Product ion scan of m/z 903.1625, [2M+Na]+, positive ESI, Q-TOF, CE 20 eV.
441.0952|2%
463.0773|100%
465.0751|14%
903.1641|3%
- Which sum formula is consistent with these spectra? C22H20N2O4S2
